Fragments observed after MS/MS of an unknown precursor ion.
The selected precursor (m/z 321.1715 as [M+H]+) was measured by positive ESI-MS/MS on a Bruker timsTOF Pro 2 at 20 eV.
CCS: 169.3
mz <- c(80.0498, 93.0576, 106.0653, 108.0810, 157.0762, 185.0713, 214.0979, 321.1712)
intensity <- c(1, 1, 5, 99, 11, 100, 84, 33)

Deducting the [M+H]+ adduct from the precursor gives 321.1715 - 1.0073 = 320.1642 Da.
We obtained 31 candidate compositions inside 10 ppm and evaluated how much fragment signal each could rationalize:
C19H20N4O +1.6 ppm, 100%
C16H21FN4O2 -2.0 ppm, 100%
C9H18F2N10O +2.8 ppm, 100%
Coverage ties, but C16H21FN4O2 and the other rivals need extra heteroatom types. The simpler C19H20N4O is right (+1.6 ppm; RDBE 12).
Annotated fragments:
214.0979 C12H12N3O+, loss of C7H9N
185.0713 C11H9N2O+, loss of C8H12N2
157.0762 C10H9N2+, loss of C9H12N2O
108.0810 C7H10N+, loss of C12H11N3O
106.0653 C7H8N+, loss of C12H13N3O
Assign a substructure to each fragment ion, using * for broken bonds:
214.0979 *N(C)Cc1ccc(Oc2cnccn2)cc1
185.0713 *Cc1ccc(Oc2cnccn2)cc1
108.0810 *C(C)c1cccnc1
106.0653 *C(C)c1cccnc1
Compound: methyl({[4-(pyrazin-2-yloxy)phenyl]methyl})[1-(pyridin-3-yl)ethyl]amine. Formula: C19H20N4O. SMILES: CC(c1cccnc1)N(C)Cc1ccc(Oc2cnccn2)cc1.
